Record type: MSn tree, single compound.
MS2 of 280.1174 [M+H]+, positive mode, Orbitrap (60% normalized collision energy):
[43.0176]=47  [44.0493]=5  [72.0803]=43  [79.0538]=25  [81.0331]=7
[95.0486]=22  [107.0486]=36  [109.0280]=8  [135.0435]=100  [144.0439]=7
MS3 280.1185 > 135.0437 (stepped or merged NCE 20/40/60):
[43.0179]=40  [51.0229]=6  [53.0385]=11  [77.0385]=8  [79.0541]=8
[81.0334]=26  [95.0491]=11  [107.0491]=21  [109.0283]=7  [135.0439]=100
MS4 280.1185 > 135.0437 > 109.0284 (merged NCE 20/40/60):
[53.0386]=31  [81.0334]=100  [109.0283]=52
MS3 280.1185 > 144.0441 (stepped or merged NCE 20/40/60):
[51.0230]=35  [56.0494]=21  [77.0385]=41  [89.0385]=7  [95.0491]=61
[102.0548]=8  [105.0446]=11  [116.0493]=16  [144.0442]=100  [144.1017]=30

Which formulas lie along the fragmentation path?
C14H18NO5+ -(C6H11NO3)-> C8H7O2+ -(C2H2)-> C6H5O2+
C14H18NO5+ -(C5H12O4)-> C9H6NO+
- Molecular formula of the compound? C14H17NO5
- Structure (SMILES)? CCCN(CC(=O)O)C(=O)C1COc2ccccc2O1
